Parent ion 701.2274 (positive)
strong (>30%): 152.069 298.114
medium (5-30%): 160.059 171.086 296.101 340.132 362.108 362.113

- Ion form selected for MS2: [2M+Na]+
- If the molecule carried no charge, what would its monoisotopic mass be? 339.1195
- What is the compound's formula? C16H16F3N3O2
- Functional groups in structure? amide; nitrile; benzene ring; piperidine; trifluoromethyl
- Report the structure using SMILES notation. CC(=O)N1CC(NC(=O)c2cccc(C#N)c2)CCC1C(F)(F)F
- Instrument: Bruker timsTOF Pro 2
- Which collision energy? 60 eV
- CCS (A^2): 245.2
